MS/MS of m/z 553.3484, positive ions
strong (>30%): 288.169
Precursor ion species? [2M+Na]+
Q: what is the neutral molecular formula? C14H23N3O2
Write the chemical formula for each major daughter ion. 288.169 C14H23N3NaO2+
MS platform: Bruker timsTOF Pro 2
CE: stepped 20/40/60 eV
CCS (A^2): 241.4
